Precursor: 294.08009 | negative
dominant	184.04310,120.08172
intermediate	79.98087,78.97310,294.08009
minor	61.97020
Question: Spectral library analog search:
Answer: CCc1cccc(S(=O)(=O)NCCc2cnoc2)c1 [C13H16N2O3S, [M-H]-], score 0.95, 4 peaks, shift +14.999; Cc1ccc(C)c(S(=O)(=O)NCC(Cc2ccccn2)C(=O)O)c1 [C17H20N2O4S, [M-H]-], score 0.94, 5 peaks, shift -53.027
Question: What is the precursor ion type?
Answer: [M-H]-
Question: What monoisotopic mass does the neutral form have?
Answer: 295.0878
Question: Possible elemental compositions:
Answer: C17H14ClN3 (-0.9 ppm), C14H17NO4S (-1.6 ppm), C12H11F2N5O2 (-2.4 ppm), C14H15ClFN3O (-4.7 ppm); 15 CHNOPSFCl formulas within 5 ppm
Question: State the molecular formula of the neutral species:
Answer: C14H17NO4S
Question: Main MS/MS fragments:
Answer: 184.04310 C8H10NO2S-, 79.98087 H2NO2S-, 78.97310 HNO2S-
Question: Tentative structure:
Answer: Cc1ccc(S(=O)(=O)NC2C=CC(C(=O)O)C2)cc1C
Question: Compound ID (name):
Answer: 4-(3,4-dimethylbenzenesulfonamido)cyclopent-2-ene-1-carboxylic acid
Question: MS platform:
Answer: Orbitrap ID-X
Question: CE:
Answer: stepped or merged NCE 20/30/60
